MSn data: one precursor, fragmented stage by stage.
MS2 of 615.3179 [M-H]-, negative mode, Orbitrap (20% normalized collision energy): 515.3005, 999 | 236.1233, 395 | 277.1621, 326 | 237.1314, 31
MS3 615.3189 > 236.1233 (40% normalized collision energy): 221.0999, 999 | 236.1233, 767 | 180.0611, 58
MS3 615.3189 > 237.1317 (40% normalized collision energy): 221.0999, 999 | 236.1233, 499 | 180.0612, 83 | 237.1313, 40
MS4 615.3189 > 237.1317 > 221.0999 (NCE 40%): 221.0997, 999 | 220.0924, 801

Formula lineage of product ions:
C35H51O5S2- -(C21H31O4S)-> C14H20OS-
C35H51O5S2- -(C21H30O4S)-> C14H21OS- -(CH4)-> C13H17OS-
- Top-ranked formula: C35H52O5S2
- What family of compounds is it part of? Phenol esters
- Predicted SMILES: CC(C)(Sc1cc(C(C)(C)C)c(O)c(C(C)(C)C)c1)Sc1cc(C(C)(C)C)c(OC(=O)CCC(=O)O)c(C(C)(C)C)c1
- What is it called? Succinobucol
